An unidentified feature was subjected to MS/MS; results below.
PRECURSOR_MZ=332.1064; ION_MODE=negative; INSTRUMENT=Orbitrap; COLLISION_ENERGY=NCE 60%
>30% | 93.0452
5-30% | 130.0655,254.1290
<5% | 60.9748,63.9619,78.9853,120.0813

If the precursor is [M-H]-, then M = 332.1064 + 1.0073 = 333.1137 Da.
The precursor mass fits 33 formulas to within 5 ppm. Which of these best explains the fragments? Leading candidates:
C10H20N7O2PS 0.0 ppm, 95%
C9H16FN9O2S +1.5 ppm, 95%
C16H19N3O3S -3.1 ppm, 100%
On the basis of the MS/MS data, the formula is C16H19N3O3S (-3.1 ppm; 9 rings and double bonds).
The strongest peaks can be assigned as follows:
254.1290 C15H16N3O-, loss of CH2O2S
130.0655 C9H8N-, loss of C7H10N2O3S
93.0452 C5H5N2-, loss of C11H13NO3S
78.9853 CH3O2S-, loss of C15H15N3O
63.9619 O2S-, loss of C16H18N3O
Interpreted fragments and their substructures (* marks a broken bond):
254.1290 *N(CC(=O)Nc1cccnc1)c1cc(C)ccc1C
130.0655 *CN(*)c1cc(C)ccc1C
93.0452 *Nc1cccnc1
78.9853 *S(C)(=O)=O
The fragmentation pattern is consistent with Cc1ccc(C)c(N(CC(=O)Nc2cccnc2)S(C)(=O)=O)c1, formula C16H19N3O3S.
